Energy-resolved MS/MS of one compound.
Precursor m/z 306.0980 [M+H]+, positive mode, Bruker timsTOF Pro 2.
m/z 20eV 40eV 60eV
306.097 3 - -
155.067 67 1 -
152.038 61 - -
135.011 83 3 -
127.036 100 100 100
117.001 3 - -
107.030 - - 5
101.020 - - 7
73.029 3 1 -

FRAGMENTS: 155.067 C9H9F2+; 152.038 C4H10NO3S+; 135.011 C4H7O3S+; 127.036 C7H5F2+
FORMULA: C13H17F2NO3S
SMILES: CCC(NC(=O)CCS(C)(=O)=O)c1cc(F)ccc1F
